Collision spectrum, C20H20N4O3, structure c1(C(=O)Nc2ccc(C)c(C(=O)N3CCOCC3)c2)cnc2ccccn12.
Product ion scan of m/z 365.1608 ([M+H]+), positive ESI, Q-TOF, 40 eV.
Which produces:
**Intense, > 30 %** 145.040 250.098 278.093
**Moderate, 5–30 %** 119.061 160.040 222.103 232.088 235.075
